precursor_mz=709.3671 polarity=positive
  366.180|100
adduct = [2M+Na]+
neutral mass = 343.1896
formula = C19H25N3O3
fragments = 366.180 C19H25N3NaO3+
instrument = Bruker timsTOF Pro 2
collision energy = 40 eV
ccs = 248.1
